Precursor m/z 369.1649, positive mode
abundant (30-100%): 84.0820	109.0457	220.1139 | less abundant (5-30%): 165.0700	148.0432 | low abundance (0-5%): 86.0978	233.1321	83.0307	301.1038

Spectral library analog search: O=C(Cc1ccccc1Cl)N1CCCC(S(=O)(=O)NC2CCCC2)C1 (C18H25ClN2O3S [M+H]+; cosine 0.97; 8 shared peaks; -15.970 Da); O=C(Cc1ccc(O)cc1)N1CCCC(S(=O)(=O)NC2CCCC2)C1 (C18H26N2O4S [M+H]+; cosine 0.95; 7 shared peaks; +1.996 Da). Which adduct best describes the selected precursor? [M+H]+. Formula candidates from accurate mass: C12H24F4N2O6 (+1.6 ppm), C18H25FN2O3S (+1.7 ppm), C20H26ClFO3 (+5.9 ppm); 82 CHNOPSFCl formulas within 10 ppm. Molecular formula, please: C18H25FN2O3S. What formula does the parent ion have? C18H26FN2O3S+. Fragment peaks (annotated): 220.1139 C13H15FNO+; 148.0432 C5H10NO2S+; 109.0457 C7H6F+; 86.0978 C5H12N+; 84.0820 C5H10N+. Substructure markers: 109.0457 = fluorobenzyl; 84.0820 = tetrahydropyridinium (piperidine type). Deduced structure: O=C(Cc1ccc(F)cc1)N1CCCC(S(=O)(=O)NC2CCCC2)C1. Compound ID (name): N-cyclopentyl-1-[2-(4-fluorophenyl)acetyl]piperidine-3-sulfonamide. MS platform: Bruker timsTOF Pro 2. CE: 40 eV. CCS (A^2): 185.6.
